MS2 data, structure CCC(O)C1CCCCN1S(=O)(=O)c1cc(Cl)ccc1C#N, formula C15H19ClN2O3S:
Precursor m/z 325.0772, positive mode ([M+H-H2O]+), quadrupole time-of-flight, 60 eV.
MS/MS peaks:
67.054	3	C5H7+
68.049	9	C4H6N+
79.055	8	C6H7+
82.065	22	C5H8N+
96.081	100	C6H10N+
97.089	55	C6H11N+
100.018	33	C7H2N+
110.097	33	C7H12N+
124.111	4	C8H14N+
135.995	35	C7H3ClN+
164.001	14
